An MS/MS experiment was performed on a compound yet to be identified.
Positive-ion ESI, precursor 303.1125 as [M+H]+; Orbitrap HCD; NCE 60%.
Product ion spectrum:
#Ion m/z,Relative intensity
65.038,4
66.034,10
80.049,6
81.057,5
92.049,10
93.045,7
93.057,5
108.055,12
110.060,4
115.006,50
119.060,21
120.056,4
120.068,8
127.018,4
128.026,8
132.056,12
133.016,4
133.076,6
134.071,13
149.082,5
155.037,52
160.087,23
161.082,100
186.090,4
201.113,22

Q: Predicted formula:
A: C14H15ClN6
Q: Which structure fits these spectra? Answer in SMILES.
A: Cc1cc(N2CC(Cn3cc(Cl)cn3)C2)n2nccc2n1
